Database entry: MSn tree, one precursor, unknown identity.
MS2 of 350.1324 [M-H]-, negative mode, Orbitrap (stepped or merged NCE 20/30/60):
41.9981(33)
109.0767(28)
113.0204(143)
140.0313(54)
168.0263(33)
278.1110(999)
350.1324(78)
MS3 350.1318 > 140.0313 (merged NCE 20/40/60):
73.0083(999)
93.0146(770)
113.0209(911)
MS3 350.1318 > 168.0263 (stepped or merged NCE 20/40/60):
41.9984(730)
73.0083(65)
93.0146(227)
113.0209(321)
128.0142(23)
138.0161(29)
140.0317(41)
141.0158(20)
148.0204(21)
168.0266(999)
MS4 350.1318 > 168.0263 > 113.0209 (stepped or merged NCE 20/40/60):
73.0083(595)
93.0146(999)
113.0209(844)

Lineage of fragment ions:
C17H18F2N3O3- -(C10H14N2O3)-> C7H4F2N-
C17H18F2N3O3- -(C9H14N2O2)-> C8H4F2NO- -(C2HNO)-> C6H3F2-
- what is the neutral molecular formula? C17H19F2N3O3
- SMILES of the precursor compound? Cc1nn(C)c(C)c1C(=O)N(CCC(=O)O)Cc1ccc(F)c(F)c1
